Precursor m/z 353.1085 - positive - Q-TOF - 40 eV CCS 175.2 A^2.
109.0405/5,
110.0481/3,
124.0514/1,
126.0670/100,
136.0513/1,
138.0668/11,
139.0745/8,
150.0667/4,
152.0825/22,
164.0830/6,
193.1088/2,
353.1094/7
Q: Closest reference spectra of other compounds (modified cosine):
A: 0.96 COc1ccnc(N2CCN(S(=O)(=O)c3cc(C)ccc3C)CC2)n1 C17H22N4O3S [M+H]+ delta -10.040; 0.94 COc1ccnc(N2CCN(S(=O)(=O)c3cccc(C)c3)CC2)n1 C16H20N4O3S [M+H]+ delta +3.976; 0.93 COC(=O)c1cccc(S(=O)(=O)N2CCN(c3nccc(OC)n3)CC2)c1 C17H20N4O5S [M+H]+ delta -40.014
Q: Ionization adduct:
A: [M+H]+
Q: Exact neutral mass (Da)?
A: 352.1005
Q: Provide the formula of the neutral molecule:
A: C15H17FN4O3S
Q: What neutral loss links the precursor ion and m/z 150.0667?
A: C8H10FNO2S
Q: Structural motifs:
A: methoxy; sulfonamide; benzene ring; piperazine; pyrimidine; aryl fluoride
Q: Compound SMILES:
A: COc1ccnc(N2CCN(S(=O)(=O)c3cccc(F)c3)CC2)n1
